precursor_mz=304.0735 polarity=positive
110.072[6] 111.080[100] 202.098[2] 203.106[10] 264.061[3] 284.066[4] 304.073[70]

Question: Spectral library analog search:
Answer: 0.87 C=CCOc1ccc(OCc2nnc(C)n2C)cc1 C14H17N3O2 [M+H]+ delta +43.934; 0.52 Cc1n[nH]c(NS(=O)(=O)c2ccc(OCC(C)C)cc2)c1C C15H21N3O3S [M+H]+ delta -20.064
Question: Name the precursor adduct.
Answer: [M+H]+
Question: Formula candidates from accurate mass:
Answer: C12H12F3N3OS (+3.0 ppm), C10H9N9OS (+3.8 ppm), C8H12F3N3O6 (-5.3 ppm), C8H11FN7O3P (+5.7 ppm), C9H8F3N7O2 (-9.7 ppm); 55 CHNOPSFCl formulas within 10 ppm
Question: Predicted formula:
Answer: C12H12F3N3OS
Question: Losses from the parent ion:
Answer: FH (hydrogen fluoride) to 284.066
Question: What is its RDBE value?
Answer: 7
Question: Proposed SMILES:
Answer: Cc1nnc(COc2ccccc2SC(F)(F)F)n1C
Question: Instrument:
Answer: Bruker timsTOF Pro 2
Question: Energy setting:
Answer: 20 eV
Question: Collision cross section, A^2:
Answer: 158.7
